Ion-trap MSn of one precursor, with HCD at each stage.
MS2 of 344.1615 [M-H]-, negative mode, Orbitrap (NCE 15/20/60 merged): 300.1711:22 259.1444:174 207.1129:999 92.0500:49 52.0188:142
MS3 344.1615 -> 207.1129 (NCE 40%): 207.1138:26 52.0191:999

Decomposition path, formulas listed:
C18H22N3O4- -(C7H7NO2)-> C11H15N2O2-
FORMULA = C18H23N3O4
NAME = 5-[(2,2-dimethyloxan-4-yl)carbamoyl]-1-phenyl-4,5-dihydro-1H-pyrazole-3-carboxylic acid
SMILES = CC1(C)CC(NC(=O)C2CC(C(=O)O)=NN2c2ccccc2)CCO1
